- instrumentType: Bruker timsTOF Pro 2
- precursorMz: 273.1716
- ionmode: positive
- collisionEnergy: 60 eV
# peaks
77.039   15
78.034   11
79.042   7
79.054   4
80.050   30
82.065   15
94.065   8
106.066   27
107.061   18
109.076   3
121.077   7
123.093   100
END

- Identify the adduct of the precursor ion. [M+H]+
- Possible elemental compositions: C7H22ClFN8 (+1.2 ppm), C12H21FN4O2 (-1.9 ppm), C15H20N4O (+2.2 ppm), C14H25ClN2O (-4.5 ppm), C8H17FN10 (+7.9 ppm); 10 CHNOPSFCl formulas within 10 ppm
- Formula: C15H20N4O
- Annotated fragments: 123.093 C7H11N2+, 107.061 C6H7N2+, 106.066 C7H8N+, 94.065 C6H8N+, 80.050 C5H6N+, 79.042 C5H5N+, 78.034 C5H4N+, 77.039 C6H5+
- Any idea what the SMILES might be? Cc1nn(C)c(C)c1CC(=O)NC(C)c1ccncc1
